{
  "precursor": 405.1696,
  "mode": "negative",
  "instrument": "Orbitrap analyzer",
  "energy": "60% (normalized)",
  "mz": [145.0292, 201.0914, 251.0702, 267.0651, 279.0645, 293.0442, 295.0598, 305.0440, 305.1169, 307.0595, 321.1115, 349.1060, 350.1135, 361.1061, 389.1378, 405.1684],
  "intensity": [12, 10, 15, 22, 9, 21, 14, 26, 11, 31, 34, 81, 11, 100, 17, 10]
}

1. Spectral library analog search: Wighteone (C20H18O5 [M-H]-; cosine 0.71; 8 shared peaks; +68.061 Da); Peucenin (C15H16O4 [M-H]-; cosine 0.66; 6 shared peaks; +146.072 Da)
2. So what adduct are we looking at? [M-H]-
3. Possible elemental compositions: C11H31N6O6PS (+1.3 ppm), C25H26O5 (-2.8 ppm), C21H30N2O2S2 (+4.9 ppm); 69 CHNOPSFCl formulas within 5 ppm
4. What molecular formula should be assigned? C25H26O5
5. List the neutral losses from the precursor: C4H8 (butene) to 349.1060
6. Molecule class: Phenylpropanoids and polyketides > Isoflavonoids > Isoflav-2-enes
7. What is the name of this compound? isolupalbigenin
8. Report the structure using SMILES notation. CC(C)=CCc1cc(-c2coc3c(CC=C(C)C)c(O)cc(O)c3c2=O)ccc1O
9. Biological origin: Lupinus luteus, Ulex parviflorus and 3 more
